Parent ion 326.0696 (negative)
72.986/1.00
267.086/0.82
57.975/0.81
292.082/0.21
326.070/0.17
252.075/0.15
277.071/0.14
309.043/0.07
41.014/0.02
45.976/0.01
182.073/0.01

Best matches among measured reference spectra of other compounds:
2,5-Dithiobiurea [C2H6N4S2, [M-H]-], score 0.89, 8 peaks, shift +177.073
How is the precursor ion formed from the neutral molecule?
[M-H]-
Monoisotopic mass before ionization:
327.0766
Candidate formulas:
C13H12F3N5S (+1.0 ppm), C15H18FNO2S2 (+1.8 ppm), C12H17ClF3N3S (-4.6 ppm); 33 CHNOPSFCl formulas within 5 ppm
Write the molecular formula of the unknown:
C13H12F3N5S
Major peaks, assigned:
309.043 C13H8F3N4S-; 267.086 C12H10F3N4-; 252.075 C12H9F3N3-; 72.986 CHN2S-; 57.975 CNS-
Connectivity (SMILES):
Cc1cccc(-c2cc(C(F)(F)F)nc(NNC(N)=S)n2)c1
Instrument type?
Orbitrap ID-X
CE:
NCE 30%
